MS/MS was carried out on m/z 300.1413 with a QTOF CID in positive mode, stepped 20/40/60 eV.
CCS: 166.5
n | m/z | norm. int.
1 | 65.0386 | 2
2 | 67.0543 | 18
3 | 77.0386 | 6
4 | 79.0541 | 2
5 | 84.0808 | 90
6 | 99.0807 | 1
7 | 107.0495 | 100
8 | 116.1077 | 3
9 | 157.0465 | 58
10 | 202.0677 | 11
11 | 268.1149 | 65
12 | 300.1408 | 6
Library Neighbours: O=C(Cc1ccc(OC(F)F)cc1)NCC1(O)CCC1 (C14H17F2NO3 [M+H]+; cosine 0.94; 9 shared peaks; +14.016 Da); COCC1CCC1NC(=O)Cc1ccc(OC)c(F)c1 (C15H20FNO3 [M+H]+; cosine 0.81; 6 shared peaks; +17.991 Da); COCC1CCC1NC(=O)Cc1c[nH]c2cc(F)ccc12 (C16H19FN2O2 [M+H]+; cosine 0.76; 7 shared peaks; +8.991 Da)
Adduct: [M+H]+
Candidate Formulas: C10H17N7O4 (-0.6 ppm), C15H19F2NO3 (+2.4 ppm), C15H22FNO2S (-5.0 ppm), C18H18FNO2 (+6.2 ppm), C14H21NO6 (-9.6 ppm); 27 CHNOPSFCl formulas within 10 ppm
Formula: C15H19F2NO3
Neutral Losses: CH4O (methanol) to 268.1149
Diagnostic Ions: 107.0495 = hydroxybenzyl; 77.0386 = phenyl
Smiles: FC(F)Oc1ccc(CC(=O)NC2CCC2COC)cc1
